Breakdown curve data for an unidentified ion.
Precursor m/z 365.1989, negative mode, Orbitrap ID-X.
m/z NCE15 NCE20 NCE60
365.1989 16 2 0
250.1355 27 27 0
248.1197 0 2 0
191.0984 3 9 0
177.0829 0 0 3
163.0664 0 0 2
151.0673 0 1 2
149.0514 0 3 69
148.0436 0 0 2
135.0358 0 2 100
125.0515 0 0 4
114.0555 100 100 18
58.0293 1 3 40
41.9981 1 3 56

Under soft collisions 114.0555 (C5H8NO2-) leads; under hard collisions 135.0358 (C7H4FN2-) leads.
Which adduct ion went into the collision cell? [M-H]-
Give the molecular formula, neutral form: C18H27FN4O3
Structural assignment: CC(=O)N1CCCN(c2ccc(F)cc2NC(=O)NC(C)(C)CO)CC1
